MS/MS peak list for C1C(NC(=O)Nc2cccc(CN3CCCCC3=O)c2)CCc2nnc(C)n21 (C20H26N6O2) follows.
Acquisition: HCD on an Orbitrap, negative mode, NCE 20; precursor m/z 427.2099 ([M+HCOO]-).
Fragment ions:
41.9981	6 "CNO-"
151.0983	5 "C7H11N4-"
177.0774	2 "C8H9N4O-"
203.1183	63 "C12H15N2O-"
381.2042	100 "C20H25N6O2-"
